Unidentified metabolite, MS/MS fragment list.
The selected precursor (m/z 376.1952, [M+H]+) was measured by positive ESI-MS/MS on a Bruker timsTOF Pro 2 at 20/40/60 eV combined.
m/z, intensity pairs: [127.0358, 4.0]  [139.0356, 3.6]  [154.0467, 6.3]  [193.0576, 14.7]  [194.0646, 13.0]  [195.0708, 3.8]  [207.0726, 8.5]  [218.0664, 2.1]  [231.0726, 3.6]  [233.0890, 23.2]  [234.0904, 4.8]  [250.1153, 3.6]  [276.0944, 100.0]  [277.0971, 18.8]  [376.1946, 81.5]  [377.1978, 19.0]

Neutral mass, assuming [M+H]+: 376.1952 - 1.0073 = 375.1879 Da.
Mass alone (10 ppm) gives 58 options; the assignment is C19H23F2N5O, error +2.3 ppm, RDBE 10.
Product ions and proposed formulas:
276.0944 C14H12F2N3O+, loss of C5H12N2
250.1153 C13H14F2N3+, loss of C6H10N2O
233.0890 C13H11F2N2+, loss of C6H13N3O
231.0726 C13H9F2N2+, loss of C6H15N3O
207.0726 C11H9F2N2+, loss of C8H15N3O
194.0646 C10H8F2N2+, loss of C9H16N3O
193.0576 C10H7F2N2+, loss of C9H17N3O
The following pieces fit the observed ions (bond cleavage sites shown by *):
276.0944 *C(=O)NC1CCc2nc(-c3ccc(F)cc3F)cn2C1
250.1153 *NC1CCc2nc(-c3ccc(F)cc3F)cn2C1
233.0890 *C1CCc2nc(-c3ccc(F)cc3F)cn2C1
231.0726 *C1CCc2nc(-c3ccc(F)cc3F)cn2C1
Verdict: NCC1CC(NC(=O)NC2CCc3nc(-c4ccc(F)cc4F)cn3C2)C1 (formula C19H23F2N5O).
